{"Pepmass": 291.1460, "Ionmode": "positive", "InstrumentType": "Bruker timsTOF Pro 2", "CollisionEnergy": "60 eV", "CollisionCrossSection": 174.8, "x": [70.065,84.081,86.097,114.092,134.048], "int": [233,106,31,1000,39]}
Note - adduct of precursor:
[M+H]+
Identify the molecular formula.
C14H18N4O3
Propose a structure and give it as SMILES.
CC(C(=O)Nc1ccc2[nH]c(=O)[nH]c2c1)N1CCOCC1
